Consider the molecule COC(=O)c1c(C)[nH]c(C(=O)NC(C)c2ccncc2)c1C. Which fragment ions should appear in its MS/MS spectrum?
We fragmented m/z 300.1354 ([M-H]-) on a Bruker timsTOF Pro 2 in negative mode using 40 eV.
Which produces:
<Mz>151.0640 152.0719 93.0588 137.0484 92.0513 179.0587 149.0481 122.0612 121.0536 300.1352 78.0359 136.0636</Mz>
<I>100 89 44 38 21 20 15 14 10 9 8 7</I>
